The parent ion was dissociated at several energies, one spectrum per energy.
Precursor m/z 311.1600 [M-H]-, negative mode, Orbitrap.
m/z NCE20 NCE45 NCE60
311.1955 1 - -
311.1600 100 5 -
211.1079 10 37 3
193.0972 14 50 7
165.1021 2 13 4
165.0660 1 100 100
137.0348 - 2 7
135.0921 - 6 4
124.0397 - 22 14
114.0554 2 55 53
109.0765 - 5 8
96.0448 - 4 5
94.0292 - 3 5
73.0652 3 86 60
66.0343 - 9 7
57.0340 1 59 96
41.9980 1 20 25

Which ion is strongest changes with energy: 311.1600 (C15H23N2O5-) at the low end, 165.0660 (C8H9N2O2-) at the high end.
1. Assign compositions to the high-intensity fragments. 211.1079 C10H15N2O3-; 193.0972 C10H13N2O2-; 165.1021 C9H13N2O-; 165.0660 C8H9N2O2-; 124.0397 C6H6NO2-; 114.0554 C5H8NO2-; 73.0652 C4H9O-; 57.0340 C3H5O-
2. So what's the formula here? C15H24N2O5
3. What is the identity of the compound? Boc-Pro-Pro-OH
4. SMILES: CC(C)(C)OC(=O)N1CCCC1C(=O)N1CCCC1C(=O)O
